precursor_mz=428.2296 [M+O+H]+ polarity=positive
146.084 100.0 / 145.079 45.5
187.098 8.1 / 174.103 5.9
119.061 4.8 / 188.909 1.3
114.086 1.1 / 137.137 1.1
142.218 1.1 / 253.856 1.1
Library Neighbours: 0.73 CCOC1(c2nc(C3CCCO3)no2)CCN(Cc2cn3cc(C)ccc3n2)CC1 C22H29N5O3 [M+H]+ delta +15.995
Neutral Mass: 411.2270
Candidate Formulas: C22H29N5O3 (+0.9 ppm), C17H38ClN5S2 (+4.1 ppm), C12H27F6N9 (-4.7 ppm), C23H27F2N5 (+9.6 ppm); 56 CHNOPSFCl formulas within 10 ppm
Formula: C22H29N5O3
Fragments: 174.103 C10H12N3+, 146.084 C9H10N2+, 119.061 C7H7N2+
Rdbe: 11
Smiles: CCOC1(c2nc(C3CCCO3)no2)CCN(Cc2cn3c(C)cccc3n2)CC1
Instrument: Bruker timsTOF Pro 2
Collision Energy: 40 eV
Ccs: 210.7
